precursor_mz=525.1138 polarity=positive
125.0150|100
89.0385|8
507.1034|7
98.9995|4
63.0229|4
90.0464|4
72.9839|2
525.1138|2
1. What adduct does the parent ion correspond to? [M+H]+
2. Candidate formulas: C21H24F3O10P (+1.2 ppm), C29H21ClN4O2S (-1.6 ppm), C23H20ClF3N4O5 (-1.7 ppm), C35H18F2OS (+3.6 ppm); 317 CHNOPSFCl formulas within 5 ppm
3. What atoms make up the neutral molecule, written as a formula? C23H20ClF3N4O5
4. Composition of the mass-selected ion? C23H21ClF3N4O5+
5. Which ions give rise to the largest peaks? 507.1034 C23H19ClF3N4O4+, 125.0150 C7H6Cl+, 89.0385 C7H5+, 63.0229 C5H3+
6. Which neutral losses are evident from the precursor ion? H2O (water) to 507.1034
7. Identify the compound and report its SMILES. c1(=O)c2c(nc(Oc3cccc(OC(F)(F)F)c3)n2Cc2ccc(Cl)cc2)n(C)c(=O)n1CCCO
8. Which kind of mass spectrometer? Orbitrap ID-X, MSn scans merged into one pseudo-MS2
9. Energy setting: merged NCE 20/30/40/60
